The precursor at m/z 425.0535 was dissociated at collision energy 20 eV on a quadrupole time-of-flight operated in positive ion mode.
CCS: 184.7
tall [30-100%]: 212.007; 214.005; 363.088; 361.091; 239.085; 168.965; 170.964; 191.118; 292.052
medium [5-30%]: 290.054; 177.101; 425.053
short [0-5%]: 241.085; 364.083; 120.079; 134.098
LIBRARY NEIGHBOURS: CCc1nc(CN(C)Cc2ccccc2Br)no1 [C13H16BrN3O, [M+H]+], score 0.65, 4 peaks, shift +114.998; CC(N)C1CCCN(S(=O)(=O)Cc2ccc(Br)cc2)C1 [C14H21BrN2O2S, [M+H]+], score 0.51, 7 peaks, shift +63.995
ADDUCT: [M+H]+
FORMULA: C18H21BrN2O3S
FRAGMENTS: 239.085 C11H15N2O2S+; 191.118 C11H15N2O+; 168.965 C7H6Br+
GROUPS: amide; sulfonamide; benzene ring; aryl bromide
SMILES: Cc1cccc(C)c1NC(=O)CN(C)S(=O)(=O)Cc1cccc(Br)c1
